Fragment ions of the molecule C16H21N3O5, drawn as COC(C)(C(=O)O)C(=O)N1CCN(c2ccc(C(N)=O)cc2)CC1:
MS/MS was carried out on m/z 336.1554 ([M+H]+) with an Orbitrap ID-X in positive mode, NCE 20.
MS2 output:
m/e        rel. int.
---------------------
175.0868   0.07
189.1028   0.02
202.0976   0.02
206.1290   0.90
232.1449   0.02
274.1556   0.39
275.1396   1.00
292.1661   0.06
319.1294   0.39
